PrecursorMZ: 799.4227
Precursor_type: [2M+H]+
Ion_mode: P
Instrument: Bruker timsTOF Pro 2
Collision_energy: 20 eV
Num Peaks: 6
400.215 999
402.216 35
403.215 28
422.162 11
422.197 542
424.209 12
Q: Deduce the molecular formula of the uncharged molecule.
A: C21H26FN5O2
